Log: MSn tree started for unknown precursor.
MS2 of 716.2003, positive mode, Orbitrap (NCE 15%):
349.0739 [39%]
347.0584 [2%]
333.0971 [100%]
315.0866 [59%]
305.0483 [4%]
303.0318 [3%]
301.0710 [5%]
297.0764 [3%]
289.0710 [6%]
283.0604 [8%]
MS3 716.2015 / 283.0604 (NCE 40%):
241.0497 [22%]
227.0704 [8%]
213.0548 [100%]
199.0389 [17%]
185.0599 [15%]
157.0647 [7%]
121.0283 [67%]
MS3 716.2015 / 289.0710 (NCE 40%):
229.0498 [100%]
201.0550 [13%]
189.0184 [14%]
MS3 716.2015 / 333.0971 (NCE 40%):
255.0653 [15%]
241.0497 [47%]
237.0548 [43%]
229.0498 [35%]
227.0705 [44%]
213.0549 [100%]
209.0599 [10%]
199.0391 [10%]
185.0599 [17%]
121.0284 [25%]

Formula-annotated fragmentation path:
C34H38NO14S+, minus C18H27NO9S gives C16H11O5+
C34H38NO14S+, minus C19H25NO8S gives C15H13O6+
C34H38NO14S+, minus C17H21NO7S gives C17H17O7+
- Give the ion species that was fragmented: [M+NH4]+
- Give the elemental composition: C34H34O14S
- Inferred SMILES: c1cc(O)c2c(c1)C(=O)C1(SC34CC(CC(=O)OC)OC(C)C3(O)C(=O)c3c(O)cccc3C4=O)CC(CC(=O)OC)OC(C)C1(O)C2=O
- What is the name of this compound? (-)-BE-52440A
